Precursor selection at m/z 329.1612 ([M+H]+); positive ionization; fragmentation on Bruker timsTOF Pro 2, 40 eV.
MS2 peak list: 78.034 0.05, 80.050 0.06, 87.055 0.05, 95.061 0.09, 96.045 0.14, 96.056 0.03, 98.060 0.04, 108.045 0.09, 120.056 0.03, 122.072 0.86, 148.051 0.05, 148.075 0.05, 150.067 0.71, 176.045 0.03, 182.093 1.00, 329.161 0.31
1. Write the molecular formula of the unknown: C17H20N4O3
2. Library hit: methyl 3-[(3,4-dimethylphenyl)carbamoyl]-5H,6H,7H,8H-[1,2,4]triazolo[4,3-a]pyridine-6-carboxylate
3. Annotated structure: COC(=O)C1CCc2nnc(C(=O)Nc3ccc(C)c(C)c3)n2C1
